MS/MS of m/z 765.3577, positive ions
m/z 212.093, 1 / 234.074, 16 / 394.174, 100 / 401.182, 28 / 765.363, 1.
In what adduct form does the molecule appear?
[2M+Na]+
Which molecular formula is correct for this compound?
C20H25N3O4
Major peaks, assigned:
394.174 C20H25N3NaO4+
Assigned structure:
CC(C)c1ccc(-c2noc(CCC(=O)N3CCC(C)(C(=O)O)C3)n2)cc1
What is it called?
3-methyl-1-(3-{3-[4-(propan-2-yl)phenyl]-1,2,4-oxadiazol-5-yl}propanoyl)pyrrolidine-3-carboxylic acid
Instrument:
Bruker timsTOF Pro 2
Collision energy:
stepped 20/40/60 eV
CCS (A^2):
264.9
